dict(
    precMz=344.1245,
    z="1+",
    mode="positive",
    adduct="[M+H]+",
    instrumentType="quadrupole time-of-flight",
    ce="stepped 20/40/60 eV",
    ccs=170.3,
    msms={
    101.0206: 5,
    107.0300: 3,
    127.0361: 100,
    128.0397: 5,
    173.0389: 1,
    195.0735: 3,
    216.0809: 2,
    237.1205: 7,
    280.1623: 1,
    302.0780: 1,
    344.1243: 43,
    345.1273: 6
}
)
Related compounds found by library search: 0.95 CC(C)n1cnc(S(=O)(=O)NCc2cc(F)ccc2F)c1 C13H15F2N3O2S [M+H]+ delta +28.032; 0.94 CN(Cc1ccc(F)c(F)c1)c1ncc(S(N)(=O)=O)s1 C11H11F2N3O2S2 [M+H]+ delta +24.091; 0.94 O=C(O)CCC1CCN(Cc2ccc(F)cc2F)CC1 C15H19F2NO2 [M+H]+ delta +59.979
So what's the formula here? C15H19F2N3O2S
Fragment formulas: 127.0361 C7H5F2+
Propose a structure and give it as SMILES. CCN(Cc1ccc(F)c(F)c1)S(=O)(=O)c1cn(C(C)C)cn1
Name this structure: N-[(3,4-difluorophenyl)methyl]-N-ethyl-1-(propan-2-yl)-1H-imidazole-4-sulfonamide
